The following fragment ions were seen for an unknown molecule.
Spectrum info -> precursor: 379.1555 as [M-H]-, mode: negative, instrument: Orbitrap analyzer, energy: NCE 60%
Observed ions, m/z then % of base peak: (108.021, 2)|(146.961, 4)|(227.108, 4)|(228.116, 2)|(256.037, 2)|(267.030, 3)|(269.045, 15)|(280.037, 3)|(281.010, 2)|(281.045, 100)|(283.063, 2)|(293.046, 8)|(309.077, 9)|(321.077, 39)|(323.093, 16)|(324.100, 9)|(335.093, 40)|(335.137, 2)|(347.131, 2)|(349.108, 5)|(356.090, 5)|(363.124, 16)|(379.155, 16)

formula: C23H24O5
smiles: CC(C)=CCc1c(O)c(CC=C(C)C)c2oc3c(O)cccc3c(=O)c2c1O
name: 8-Desoxygartanin
